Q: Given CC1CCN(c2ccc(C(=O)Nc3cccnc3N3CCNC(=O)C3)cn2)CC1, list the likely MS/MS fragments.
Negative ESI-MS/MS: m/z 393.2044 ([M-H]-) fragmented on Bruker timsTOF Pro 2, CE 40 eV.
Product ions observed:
#;peak_mz;rel_int [%];assignment
1;118.0409;33;C6H4N3-
2;120.0564;3;C6H6N3-
3;146.0358;30;C7H4N3O-
4;147.0439;7;
5;148.0517;100;C7H6N3O-
6;174.0676;12;C9H8N3O-
7;218.1303;9;C12H16N3O-
8;393.2053;52;C21H25N6O2-
CCS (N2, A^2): 208.5
